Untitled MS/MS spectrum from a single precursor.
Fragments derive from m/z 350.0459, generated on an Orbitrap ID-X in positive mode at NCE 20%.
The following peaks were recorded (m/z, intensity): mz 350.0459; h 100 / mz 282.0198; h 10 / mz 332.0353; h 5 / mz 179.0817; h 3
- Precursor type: [M+H]+
- What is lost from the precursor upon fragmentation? H2O (water) to 332.0353
- Proposed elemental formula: C16H13Cl2N3O2
- Structure, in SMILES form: O=C(Nc1ccnc(NC(=O)C2CC2)c1)c1c(Cl)cccc1Cl
